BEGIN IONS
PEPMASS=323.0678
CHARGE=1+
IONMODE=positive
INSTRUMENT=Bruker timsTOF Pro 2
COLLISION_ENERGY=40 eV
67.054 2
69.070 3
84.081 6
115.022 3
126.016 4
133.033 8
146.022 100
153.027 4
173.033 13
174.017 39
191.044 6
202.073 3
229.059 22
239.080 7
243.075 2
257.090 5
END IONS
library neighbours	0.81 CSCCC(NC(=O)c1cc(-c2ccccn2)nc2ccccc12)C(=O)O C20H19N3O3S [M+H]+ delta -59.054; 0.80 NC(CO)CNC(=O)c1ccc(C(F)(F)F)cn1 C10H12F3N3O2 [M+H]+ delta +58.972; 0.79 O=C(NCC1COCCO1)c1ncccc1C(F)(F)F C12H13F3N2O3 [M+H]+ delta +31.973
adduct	[M+H]+
neutral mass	322.0599
formula	C12H13F3N2O3S
fragments	239.080 C12H10F3N2+; 229.059 C10H8F3N2O+; 191.044 C7H6F3N2O+; 174.017 C7H3F3NO+; 173.033 C7H4F3N2+; 146.022 C6H3F3N+; 133.033 C5H9O2S+; 84.081 C5H10N+
rdbe	6
smiles	CC1C(NC(=O)c2cccc(C(F)(F)F)n2)CCS1(=O)=O
